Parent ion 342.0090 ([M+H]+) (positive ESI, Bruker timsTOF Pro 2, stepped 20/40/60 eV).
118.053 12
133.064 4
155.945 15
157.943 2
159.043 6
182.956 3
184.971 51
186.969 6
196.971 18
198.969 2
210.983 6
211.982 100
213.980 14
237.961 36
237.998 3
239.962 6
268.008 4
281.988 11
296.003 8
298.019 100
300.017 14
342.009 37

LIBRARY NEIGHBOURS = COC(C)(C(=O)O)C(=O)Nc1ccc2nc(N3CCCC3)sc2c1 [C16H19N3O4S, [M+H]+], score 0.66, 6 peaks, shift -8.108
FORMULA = C12H12BrN3O4
FRAGMENTS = 298.019 C11H13BrN3O2+, 237.961 C8H5BrN3O+, 211.982 C7H7BrN3+
GROUPS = carboxylic acid, amide, methoxy, pyridine, imidazole, aryl bromide
SMILES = COC(C)(C(=O)O)C(=O)Nc1cnc2cc(Br)ccn12
